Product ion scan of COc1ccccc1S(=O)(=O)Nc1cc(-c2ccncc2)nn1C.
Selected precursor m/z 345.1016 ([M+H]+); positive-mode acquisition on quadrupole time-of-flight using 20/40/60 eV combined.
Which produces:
79.041|68 C5H5N+
131.060|23
133.064|40
146.072|141 C8H8N3+
173.083|999 C9H9N4+
174.090|556
345.103|499 C16H17N4O3S+
